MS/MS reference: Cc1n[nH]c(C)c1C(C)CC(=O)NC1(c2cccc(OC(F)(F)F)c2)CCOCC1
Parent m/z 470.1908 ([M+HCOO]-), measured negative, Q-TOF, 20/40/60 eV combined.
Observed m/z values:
84.991 9 CF3O-
121.077 3 C7H9N2-
145.066 3 C10H9O-
175.038 2 C8H6F3O-
175.077 6 C11H11O2-
216.103 3 C13H14NO2-
302.103 7
338.187 2 C20H24N3O2-
424.186 100 C21H25F3N3O3-
